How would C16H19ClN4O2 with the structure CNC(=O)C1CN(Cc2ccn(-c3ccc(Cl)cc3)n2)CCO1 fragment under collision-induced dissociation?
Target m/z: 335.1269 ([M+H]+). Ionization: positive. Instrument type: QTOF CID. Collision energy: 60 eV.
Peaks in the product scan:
large [above 30% of base peak]: [111.000 [C6H4Cl+] / 128.050 [C9H6N+] / 129.058 / 150.011 / 151.019 / 155.061 [C10H7N2+] / 156.069 [C10H8N2+] / 164.027 / 191.038 [C10H8ClN2+]]
medium [5-30%]: [75.024 [C6H3+] / 101.039 / 102.047 / 116.050 / 123.000 / 138.011 / 139.008 / 162.011 [C9H5ClN+]]
small [below 5%]: [74.016 [C6H2+] / 89.040 / 124.008]
Ion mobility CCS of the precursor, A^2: 179.9
